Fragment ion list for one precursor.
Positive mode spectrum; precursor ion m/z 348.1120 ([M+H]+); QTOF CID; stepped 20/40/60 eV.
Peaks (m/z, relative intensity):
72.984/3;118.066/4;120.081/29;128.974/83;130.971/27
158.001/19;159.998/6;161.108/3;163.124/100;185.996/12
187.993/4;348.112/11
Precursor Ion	C17H19ClN3O3+
Formula	C17H18ClN3O3
Groups	amide, aniline nitrogen, benzene ring, piperazine, furan, aryl chloride
Smiles	O=C(NCC(=O)N1CCN(c2ccccc2)CC1)c1ccc(Cl)o1
